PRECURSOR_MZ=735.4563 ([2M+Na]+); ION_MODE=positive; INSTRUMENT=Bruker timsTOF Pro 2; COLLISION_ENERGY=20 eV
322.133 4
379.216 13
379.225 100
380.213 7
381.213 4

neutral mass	356.2325
formula	C19H28N6O
